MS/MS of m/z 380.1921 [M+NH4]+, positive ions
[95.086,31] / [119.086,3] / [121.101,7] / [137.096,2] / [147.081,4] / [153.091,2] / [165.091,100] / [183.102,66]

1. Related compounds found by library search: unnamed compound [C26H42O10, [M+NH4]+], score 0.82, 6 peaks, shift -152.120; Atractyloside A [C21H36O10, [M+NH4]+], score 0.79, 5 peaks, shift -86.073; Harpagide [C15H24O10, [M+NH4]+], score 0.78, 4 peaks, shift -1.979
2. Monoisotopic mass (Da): 362.1577
3. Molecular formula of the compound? C16H26O9
4. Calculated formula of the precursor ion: C16H30NO9+
5. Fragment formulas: 183.102 C10H15O3+, 165.091 C10H13O2+, 147.081 C10H11O+, 121.101 C9H13+, 119.086 C9H11+, 95.086 C7H11+
6. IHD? 4
7. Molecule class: Terpene glycosides
8. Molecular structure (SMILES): CC1=C(COC2OC(CO)C(O)C(O)C2O)C(C(CO)C(=O)O)CC1
9. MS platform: Orbitrap ID-X
10. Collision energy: NCE 20
